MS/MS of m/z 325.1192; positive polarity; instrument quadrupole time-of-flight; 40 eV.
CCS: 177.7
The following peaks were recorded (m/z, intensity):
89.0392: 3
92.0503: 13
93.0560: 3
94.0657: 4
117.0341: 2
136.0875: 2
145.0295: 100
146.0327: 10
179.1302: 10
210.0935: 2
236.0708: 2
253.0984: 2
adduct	[M+H]+
neutral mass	324.1110
precursor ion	C18H17N2O4+
fragments	145.0295 C9H5O2+; 94.0657 C6H8N+; 92.0503 C6H6N+; 89.0392 C7H5+
formula	C18H16N2O4
groups	carboxylic acid, amide, benzene ring, pyridine, furan
smiles	O=C(O)CCN(Cc1cccnc1)C(=O)c1coc2ccccc12
name	3-[1-(1-benzofuran-3-yl)-N-[(pyridin-3-yl)methyl]formamido]propanoic acid
